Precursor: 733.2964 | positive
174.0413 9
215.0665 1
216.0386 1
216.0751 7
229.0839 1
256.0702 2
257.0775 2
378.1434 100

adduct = [2M+Na]+
formula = C19H21N3O4
rdbe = 11
smiles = Cc1ccc(OCC(=O)N2CC3CC2C3c2ocnc2C(N)=O)cc1C
instrument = Bruker timsTOF Pro 2
collision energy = 60 eV
ccs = 254.9
